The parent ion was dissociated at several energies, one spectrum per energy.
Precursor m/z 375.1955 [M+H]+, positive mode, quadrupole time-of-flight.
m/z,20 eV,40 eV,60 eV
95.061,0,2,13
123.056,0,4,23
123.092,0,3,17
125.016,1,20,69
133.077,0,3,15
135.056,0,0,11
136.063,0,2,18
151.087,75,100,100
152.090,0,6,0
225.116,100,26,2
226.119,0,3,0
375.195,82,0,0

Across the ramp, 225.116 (C12H18ClN2+) is the base peak at the low end and 151.087 (C8H11N2O+) at the high end.
FRAGMENTS	225.116 C12H18ClN2+, 151.087 C8H11N2O+, 135.056 C7H7N2O+, 133.077 C8H9N2+, 125.016 C7H6Cl+, 123.092 C7H11N2+, 123.056 C6H7N2O+, 95.061 C5H7N2+
FORMULA	C20H27ClN4O
SMILES	Cc1n[nH]c(C(C)C)c1C(=O)N1CCCN(Cc2ccc(Cl)cc2)CC1
